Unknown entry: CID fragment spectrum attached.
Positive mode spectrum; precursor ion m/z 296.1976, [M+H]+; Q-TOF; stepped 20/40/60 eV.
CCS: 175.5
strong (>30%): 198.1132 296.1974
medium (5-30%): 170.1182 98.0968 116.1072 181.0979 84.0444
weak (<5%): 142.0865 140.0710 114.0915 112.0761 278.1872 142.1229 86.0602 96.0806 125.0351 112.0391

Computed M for [M+H]+: 296.1976 - 1.0073 = 295.1903
Of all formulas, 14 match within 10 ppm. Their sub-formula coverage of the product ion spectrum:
C8H25N9OS +0.2 ppm, 93%
C15H25N3O3 +2.5 ppm, 99%
C13H27F2N3S +3.2 ppm, 61%
C9H26N7O2P +6.0 ppm, 34%
Looks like C15H25N3O3 is the answer: fragments fit, +2.5 ppm, RDBE 5.
Given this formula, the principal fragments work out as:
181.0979 C9H13N2O2+, loss of C6H13NO
170.1182 C9H16NO2+, loss of C6H10N2O
142.0865 C7H12NO2+, loss of C8H14N2O
140.0710 C7H10NO2+, loss of C8H16N2O
116.1072 C6H14NO+, loss of C9H12N2O2
98.0968 C6H12N+, loss of C9H14N2O3
84.0444 C4H6NO+, loss of C11H20N2O2
Fragment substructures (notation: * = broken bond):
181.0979 *C(=O)CCc1nc(C(C)(C)C)no1
170.1182 *CCC(=O)N1CC(C)OC(C)C1
142.0865 *C(=O)N1CC(C)OC(C)C1
140.0710 *C(=O)N1CC(C)OC(C)C1
Matched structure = 3-(3-tert-butyl-1,2,4-oxadiazol-5-yl)-1-(2,6-dimethylmorpholin-4-yl)propan-1-one, C15H25N3O3, CC1CN(C(=O)CCc2nc(C(C)(C)C)no2)CC(C)O1
